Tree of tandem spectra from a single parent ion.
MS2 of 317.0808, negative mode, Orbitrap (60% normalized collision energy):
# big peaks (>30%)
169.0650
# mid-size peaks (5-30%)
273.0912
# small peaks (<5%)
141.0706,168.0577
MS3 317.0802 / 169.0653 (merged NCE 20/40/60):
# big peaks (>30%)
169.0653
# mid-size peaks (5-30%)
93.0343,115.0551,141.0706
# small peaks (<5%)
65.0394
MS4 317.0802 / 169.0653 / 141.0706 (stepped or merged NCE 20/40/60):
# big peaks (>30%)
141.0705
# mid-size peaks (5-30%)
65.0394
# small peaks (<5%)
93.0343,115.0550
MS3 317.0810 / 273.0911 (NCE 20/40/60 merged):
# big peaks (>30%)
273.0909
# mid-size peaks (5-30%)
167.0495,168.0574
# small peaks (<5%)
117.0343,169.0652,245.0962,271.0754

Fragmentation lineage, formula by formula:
C20H13O4-, minus C8H4O3 gives C12H9O-, minus CO gives C11H9-
C20H13O4-, minus CO2 gives C19H13O2-
- which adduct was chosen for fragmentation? [M-H]-
- Which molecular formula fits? C20H14O4
- Into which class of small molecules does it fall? Benzenoids > Benzene and substituted derivatives > Benzophenones
- Give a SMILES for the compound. c1ccccc1-c1cc(C(=O)c2ccccc2C(=O)O)ccc1O
- Name: Fendizoic acid
